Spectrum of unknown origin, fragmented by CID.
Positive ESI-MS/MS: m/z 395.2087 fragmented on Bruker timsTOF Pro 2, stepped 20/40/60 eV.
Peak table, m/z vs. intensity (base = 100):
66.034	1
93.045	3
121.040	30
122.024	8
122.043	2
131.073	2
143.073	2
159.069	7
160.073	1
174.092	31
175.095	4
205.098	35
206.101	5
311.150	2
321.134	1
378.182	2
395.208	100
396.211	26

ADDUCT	[M+H]+
FORMULA	C22H26N4O3
SMILES	COc1ccc2[nH]cc(CCNC(=O)c3ccc(NC(=O)C(C)(C)C)nc3)c2c1
